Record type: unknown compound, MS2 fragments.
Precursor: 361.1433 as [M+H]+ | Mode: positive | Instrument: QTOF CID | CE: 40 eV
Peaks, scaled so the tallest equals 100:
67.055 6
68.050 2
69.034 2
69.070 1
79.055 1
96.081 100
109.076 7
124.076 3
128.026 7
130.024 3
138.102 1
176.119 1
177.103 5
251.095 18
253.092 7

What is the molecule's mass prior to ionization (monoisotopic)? 360.1353
What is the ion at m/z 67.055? C5H7+
What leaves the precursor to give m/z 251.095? C5H6N2O
Formula: C18H21ClN4O2
Proposed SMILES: O=C(CNC1(c2noc(C3CC3)n2)CCCC1)Nc1ccc(Cl)cc1
